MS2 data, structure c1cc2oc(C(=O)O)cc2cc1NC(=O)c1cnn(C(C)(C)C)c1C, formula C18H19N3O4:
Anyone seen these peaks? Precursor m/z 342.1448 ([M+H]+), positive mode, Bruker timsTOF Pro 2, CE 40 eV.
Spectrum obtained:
s > 30 %: 109.0399 [C5H5N2O+]; 228.0299; 178.0507 [C9H8NO3+] | m 5–30 %: 286.0828 [C14H12N3O4+]; 176.0350 [C9H6NO3+]; 83.0610 [C4H7N2+]; 134.0610 [C8H8NO+]; 200.0349
